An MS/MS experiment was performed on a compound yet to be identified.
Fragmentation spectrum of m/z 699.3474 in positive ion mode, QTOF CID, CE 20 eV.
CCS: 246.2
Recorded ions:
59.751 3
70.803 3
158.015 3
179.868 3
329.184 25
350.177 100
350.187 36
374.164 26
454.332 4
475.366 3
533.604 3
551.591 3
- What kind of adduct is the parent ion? [2M+H]+
- Which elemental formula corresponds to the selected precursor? C38H55N2O6S2+
- what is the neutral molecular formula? C19H27NO3S
- From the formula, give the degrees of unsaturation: 7
- Structure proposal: CC1(C)CC(c2ccccc2)N(C(=O)CC2CCCS(=O)(=O)C2)C1
